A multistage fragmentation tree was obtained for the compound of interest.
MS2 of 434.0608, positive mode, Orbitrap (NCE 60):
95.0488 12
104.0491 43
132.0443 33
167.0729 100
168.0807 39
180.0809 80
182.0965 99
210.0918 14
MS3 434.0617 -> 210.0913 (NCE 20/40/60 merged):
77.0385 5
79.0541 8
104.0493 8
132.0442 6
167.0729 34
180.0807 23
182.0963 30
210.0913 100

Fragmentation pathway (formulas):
C21H17BrN5O+ -(C7H5BrN4)-> C14H12NO+
ADDUCT: [M+H]+
FORMULA: C21H16BrN5O
NAME: 2-[5-(4-bromophenyl)-1H-tetraazol-1-yl]-N,N-diphenylacetamide
SMILES: O=C(Cn1nnnc1-c1ccc(Br)cc1)N(c1ccccc1)c1ccccc1
